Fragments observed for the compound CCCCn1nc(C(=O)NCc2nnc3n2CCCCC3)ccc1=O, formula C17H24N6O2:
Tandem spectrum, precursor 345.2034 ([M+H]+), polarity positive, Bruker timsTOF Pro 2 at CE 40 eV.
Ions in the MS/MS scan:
productMz=95.014 rel=70
productMz=96.056 rel=72
productMz=96.081 rel=34
productMz=123.020 rel=45
productMz=138.103 rel=96
productMz=150.103 rel=1000
productMz=179.082 rel=256
productMz=193.109 rel=101
productMz=289.141 rel=32
productMz=345.204 rel=139
